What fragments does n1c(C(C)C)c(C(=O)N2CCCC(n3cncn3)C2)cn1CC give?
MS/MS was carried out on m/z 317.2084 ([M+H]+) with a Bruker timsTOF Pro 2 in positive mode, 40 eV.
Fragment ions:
<masses>165.103 137.072 137.108 109.077 147.093 119.061 109.040</masses>
<heights>100 25 8 7 6 5 3</heights>
<ion>"C9H13N2O+" "C7H9N2O+" "C8H13N2+" "C6H9N2+" "C9H11N2+" "C7H7N2+" ""</ion>
Ion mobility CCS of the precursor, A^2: 177.2
